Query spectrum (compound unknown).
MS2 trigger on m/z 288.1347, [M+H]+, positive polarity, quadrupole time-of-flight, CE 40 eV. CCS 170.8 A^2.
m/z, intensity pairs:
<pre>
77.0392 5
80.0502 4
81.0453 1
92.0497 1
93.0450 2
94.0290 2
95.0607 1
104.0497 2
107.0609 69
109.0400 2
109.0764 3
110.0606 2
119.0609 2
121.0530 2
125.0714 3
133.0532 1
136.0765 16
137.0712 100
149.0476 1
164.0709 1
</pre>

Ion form [M+H]+; neutral M computed as 288.1347 - 1.0073 = 287.1274.
28 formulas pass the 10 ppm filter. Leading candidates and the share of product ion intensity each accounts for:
C15H17N3O3 +1.5 ppm, 100%
C12H18FN3O4 -2.5 ppm, 100%
C10H18ClN7O +4.5 ppm, 100%
C9H18N7O2P +5.1 ppm, 100%
Rather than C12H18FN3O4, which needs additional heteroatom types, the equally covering C15H17N3O3 is selected (+1.5 ppm, RDBE 9).
Diagnostic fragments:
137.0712 C7H9N2O+, loss of C8H9NO2
136.0765 C8H10NO+, loss of C7H8N2O2
107.0609 C6H7N2+, loss of C9H11NO3
80.0502 C5H6N+, loss of C10H12N2O3
77.0392 C6H5+, loss of C9H13N3O3; phenyl
These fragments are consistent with N-(4-methoxyphenyl)-2-{2H,4H,6H,7H-pyrano[4,3-c]pyrazol-2-yl}acetamide, C15H17N3O3 (COc1ccc(NC(=O)Cn2cc3c(n2)CCOC3)cc1).
